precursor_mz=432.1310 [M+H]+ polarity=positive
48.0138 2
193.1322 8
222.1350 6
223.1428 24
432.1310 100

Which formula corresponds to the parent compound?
C17H20F3N5O3S
Structural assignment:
CN(C)c1nc(N2CCOCC2)ncc1NS(=O)(=O)c1cccc(C(F)(F)F)c1
Instrument:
Orbitrap ID-X
Energy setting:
NCE 20
